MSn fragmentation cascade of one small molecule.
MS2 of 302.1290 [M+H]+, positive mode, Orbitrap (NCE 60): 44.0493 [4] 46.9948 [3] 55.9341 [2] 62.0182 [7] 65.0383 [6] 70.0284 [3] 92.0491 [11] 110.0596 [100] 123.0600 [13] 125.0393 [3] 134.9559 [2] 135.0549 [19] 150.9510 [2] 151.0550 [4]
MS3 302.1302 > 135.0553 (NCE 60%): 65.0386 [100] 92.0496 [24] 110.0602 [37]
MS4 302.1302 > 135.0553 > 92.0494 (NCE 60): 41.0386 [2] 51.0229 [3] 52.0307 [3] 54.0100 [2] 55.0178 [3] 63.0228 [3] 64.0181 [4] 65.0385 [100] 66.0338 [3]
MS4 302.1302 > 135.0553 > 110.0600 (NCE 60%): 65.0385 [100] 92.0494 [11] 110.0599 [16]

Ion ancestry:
C16H17FN3O2+ -(C9H10FNO)-> C7H7N2O+ -(CHNO)-> C6H6N+
formula	C16H16FN3O2
smiles	O=C(NCc1ccccn1)N1CCOc2cccc(F)c2C1
